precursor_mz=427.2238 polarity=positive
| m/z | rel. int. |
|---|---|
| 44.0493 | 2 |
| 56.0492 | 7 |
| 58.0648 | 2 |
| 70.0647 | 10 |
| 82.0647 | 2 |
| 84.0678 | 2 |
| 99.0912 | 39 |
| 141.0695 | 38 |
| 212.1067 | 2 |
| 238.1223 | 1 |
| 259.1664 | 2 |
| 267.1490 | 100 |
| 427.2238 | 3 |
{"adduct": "[M+H]+", "formula": "C25H26N6O", "precursor_ion": "C25H27N6O+", "groups": "amide, tertiary amine, benzene ring, piperazine", "smiles": "Cc1ccc(-n2nnnc2CN2CCN(C(=O)Cc3cccc4ccccc34)CC2)cc1", "instrument": "Orbitrap ID-X", "collision_energy": "merged NCE 15/20/60"}
